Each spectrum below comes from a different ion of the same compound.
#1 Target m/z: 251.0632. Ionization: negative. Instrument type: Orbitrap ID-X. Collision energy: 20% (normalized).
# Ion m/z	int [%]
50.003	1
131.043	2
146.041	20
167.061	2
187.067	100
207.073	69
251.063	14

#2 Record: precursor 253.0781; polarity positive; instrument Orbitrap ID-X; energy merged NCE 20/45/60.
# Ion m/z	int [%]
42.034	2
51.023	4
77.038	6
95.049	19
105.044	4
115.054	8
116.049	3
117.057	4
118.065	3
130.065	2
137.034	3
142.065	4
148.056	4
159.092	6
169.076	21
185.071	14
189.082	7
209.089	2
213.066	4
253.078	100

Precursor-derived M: 252.0705 from 251.0632 as [M-H]-, 252.0708 from 253.0781 as [M+H]+.
FORMULA: C12H10F2N2O2
FRAGMENTS: from the [M+H]+ precursor, 189.082 C11H10FN2+; 185.071 C11H9N2O+; 169.076 C11H9N2+; 159.092 C10H11N2+; 77.038 C6H5+
SMILES: Cc1nn(-c2ccccc2)c(C(F)F)c1C(=O)O
